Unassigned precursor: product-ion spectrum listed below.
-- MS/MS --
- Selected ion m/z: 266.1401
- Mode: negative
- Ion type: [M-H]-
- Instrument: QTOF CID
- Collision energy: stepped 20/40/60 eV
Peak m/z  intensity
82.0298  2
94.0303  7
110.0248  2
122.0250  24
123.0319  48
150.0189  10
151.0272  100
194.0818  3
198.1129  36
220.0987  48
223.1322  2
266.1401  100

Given [M-H]-, one obtains M = 266.1401 + 1.0073 = 267.1474 Da.
Formula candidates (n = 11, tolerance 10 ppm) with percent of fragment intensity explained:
C14H21NO4 +1.2 ppm, 100%
C12H23F2NOS +2.0 ppm, 71%
C8H22N5O3P +5.1 ppm, 71%
C7H18FN7O3 +7.0 ppm, 87%
Fragment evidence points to C14H21NO4; deviation +1.2 ppm, 5 rings plus double bonds.
Annotated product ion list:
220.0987 C12H14NO3-, loss of ethanol (C2H6O)
198.1129 C10H16NO3-, loss of C4H4O
151.0272 C7H5NO3-, loss of C7H15O
123.0319 C6H5NO2-, loss of C8H15O2
122.0250 C6H4NO2-, loss of C8H16O2
Annotation: CCOC1CC(O)(CNC(=O)c2ccoc2)C1(C)C, C14H21NO4
